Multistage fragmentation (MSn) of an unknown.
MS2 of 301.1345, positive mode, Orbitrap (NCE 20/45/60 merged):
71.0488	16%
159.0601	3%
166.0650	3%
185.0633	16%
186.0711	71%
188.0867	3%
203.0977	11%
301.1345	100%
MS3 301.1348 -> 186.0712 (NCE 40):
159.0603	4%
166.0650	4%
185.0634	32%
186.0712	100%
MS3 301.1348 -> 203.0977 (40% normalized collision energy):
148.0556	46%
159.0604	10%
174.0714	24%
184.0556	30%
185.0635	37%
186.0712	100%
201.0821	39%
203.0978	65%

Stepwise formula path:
C17H18FN2O2+ -(C5H9NO2)-> C12H9FN+
C17H18FN2O2+ -(C5H6O2)-> C12H12FN2+
{"adduct": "[M+H]+", "formula": "C17H17FN2O2", "name": "N-{[2-(4-FLUOROPHENYL)PYRIDIN-3-YL]METHYL}OXOLANE-2-CARBOXAMIDE", "smiles": "C1CCOC1C(=O)NCc1cccnc1-c1ccc(F)cc1"}
